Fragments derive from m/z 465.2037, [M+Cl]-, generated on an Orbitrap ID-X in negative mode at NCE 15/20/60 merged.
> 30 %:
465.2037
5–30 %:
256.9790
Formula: C25H34O6
Precursor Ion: C25H34ClO6-
